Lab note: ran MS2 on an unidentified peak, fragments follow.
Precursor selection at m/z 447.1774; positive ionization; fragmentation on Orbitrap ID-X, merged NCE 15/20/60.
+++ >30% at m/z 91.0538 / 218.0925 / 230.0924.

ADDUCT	[M+H]+
NEUTRAL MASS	446.1703
PRECURSOR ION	C23H23N6O4+
FRAGMENTS	230.0924 C12H12N3O2+; 218.0925 C11H12N3O2+; 91.0538 C7H7+
DIAGNOSTIC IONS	91.0538 = benzyl/tropylium
FORMULA	C23H22N6O4
RDBE	16
GROUPS	aniline nitrogen; benzene ring; pyrimidine
SMILES	Nc1c(Cc2c(N)n(Cc3ccccc3)c(=O)[nH]c2=O)c(=O)[nH]c(=O)n1Cc1ccccc1
